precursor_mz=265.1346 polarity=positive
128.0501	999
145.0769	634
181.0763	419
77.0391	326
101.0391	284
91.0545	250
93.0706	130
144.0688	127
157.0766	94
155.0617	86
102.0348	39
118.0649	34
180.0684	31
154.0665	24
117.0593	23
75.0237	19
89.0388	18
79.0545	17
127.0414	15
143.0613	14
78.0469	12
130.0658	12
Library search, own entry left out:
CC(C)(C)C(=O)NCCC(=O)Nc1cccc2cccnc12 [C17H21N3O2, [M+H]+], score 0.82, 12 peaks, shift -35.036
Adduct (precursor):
[M+H]+
Formulas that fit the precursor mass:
C17H16N2O (+4.0 ppm), C9H17F5N2O (+4.6 ppm), C7H14F2N8O (+5.5 ppm); 15 CHNOPSFCl formulas within 10 ppm
Candidate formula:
C17H16N2O
Which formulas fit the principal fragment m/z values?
181.0763 C12H9N2+, 145.0769 C9H9N2+, 144.0688 C9H8N2+, 128.0501 C9H6N+, 101.0391 C8H5+, 93.0706 C7H9+, 91.0545 C7H7+, 77.0391 C6H5+
What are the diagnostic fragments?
77.0391 = phenyl
Title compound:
N-(quinolin-8-yl)bicyclo[2.2.1]hept-5-ene-2-carboxamide
Predicted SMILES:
O=C(Nc1cccc2cccnc12)C1CC2C=CC1C2
MS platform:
Bruker timsTOF Pro 2
Which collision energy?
60 eV
